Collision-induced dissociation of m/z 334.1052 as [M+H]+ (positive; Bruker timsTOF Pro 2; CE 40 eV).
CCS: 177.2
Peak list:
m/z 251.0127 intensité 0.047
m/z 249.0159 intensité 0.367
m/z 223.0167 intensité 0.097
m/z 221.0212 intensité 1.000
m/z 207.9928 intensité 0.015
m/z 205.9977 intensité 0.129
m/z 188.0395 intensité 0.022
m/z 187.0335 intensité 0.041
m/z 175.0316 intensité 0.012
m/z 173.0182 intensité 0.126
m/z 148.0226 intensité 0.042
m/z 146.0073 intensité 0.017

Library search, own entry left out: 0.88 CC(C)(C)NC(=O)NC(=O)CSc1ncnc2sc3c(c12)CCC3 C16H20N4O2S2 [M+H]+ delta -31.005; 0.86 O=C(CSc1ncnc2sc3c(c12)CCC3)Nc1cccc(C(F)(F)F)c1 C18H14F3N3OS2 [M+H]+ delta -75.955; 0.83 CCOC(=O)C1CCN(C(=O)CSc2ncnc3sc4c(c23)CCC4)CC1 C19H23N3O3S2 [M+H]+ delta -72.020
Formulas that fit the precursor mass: C16H19N3OS2 (+2.9 ppm), C10H22Cl2FN5S (+6.7 ppm), C9H16FN9S2 (+7.5 ppm), C14H21Cl2N3O2 (-9.5 ppm); 72 CHNOPSFCl formulas within 10 ppm
Neutral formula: C16H19N3OS2
Anyone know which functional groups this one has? amide; thioether; thiophene; pyrimidine
SMILES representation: CCN(C(=O)CSc1ncnc2sc3c(c12)CCC3)C1CC1
